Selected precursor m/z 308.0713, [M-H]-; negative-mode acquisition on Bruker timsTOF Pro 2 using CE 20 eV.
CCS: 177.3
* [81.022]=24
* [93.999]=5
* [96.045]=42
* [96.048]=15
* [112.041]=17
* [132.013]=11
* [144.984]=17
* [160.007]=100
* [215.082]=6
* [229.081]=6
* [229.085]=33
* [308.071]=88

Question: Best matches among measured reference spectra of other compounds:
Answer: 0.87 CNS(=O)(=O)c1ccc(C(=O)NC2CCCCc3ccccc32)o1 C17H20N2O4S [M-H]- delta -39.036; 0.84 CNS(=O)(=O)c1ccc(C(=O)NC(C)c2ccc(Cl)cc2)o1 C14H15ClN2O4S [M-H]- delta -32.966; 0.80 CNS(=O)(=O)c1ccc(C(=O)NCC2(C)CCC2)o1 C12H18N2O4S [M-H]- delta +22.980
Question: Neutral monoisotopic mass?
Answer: 309.0783
Question: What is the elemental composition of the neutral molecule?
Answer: C13H15N3O4S
Question: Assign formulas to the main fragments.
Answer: 160.007 C5H6NO3S-, 144.984 C4H3NO3S-, 81.022 C4H3NO-
Question: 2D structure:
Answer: CNS(=O)(=O)c1ccc(C(=O)NC(C)c2ccccn2)o1
